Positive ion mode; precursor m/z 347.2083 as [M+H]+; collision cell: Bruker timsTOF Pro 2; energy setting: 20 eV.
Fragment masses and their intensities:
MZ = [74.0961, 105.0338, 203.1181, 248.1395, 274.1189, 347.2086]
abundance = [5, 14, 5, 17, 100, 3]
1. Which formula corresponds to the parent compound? C18H26N4O3
2. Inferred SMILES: CC(C)(C)NC(=O)NC(=O)CN1CCN(C(=O)c2ccccc2)CC1
